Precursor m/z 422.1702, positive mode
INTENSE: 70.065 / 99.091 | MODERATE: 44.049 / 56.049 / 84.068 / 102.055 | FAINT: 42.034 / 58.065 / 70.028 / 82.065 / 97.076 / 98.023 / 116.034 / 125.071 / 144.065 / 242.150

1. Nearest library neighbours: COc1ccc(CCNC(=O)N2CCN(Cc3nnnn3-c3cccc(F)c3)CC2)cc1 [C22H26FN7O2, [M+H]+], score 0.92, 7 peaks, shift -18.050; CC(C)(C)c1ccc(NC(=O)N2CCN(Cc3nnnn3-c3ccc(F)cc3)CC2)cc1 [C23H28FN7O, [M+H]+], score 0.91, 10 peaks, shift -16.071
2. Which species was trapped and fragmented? [M+H]+
3. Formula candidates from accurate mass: C18H24ClN7O3 (0.0 ppm), C17H28ClN3O7 (+3.2 ppm), C14H30F2N3O5PS (+4.1 ppm); 79 CHNOPSFCl formulas within 5 ppm
4. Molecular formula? C18H24ClN7O3
5. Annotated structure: CCOC(=O)CCNC(=O)N1CCN(Cc2nnnn2-c2ccc(Cl)cc2)CC1
6. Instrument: Orbitrap ID-X
7. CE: NCE 60%
